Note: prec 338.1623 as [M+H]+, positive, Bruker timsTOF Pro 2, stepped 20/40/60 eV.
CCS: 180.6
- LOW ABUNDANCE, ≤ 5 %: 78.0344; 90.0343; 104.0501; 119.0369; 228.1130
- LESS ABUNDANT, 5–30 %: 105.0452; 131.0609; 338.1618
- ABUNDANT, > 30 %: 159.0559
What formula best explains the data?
C18H19N5O2
Structure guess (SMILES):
Cc1nc(C(=O)N2CCCC2c2noc(C3CC3)n2)c2ccccn12
